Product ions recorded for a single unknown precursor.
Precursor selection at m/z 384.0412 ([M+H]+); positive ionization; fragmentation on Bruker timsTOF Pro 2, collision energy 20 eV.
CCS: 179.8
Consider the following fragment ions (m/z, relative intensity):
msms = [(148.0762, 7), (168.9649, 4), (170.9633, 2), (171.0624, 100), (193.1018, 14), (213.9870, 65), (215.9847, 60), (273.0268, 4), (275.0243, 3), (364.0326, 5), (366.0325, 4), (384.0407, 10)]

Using [M+H]+, the arithmetic 384.0412 - 1.0073 gives 383.0339 Da for M.
The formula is C17H16BrF2NO2 (+1.8 ppm, RDBE 9).
Peak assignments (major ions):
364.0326 C17H16BrFNO2+, loss of hydrogen fluoride (FH)
171.0624 C9H9F2O+, loss of C8H8BrNO
168.9649 C7H6Br+, loss of C10H11F2NO2
148.0762 C9H10NO+, loss of C8H7BrF2O
The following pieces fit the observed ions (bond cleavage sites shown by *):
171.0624 *C(C)c1cccc(OC(F)F)c1
168.9649 *Cc1ccc(Br)cc1
148.0762 *C(=O)NC(C)c1cccc(*)c1
Correct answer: CC(NC(=O)Cc1ccc(Br)cc1)c1cccc(OC(F)F)c1 with formula C17H16BrF2NO2
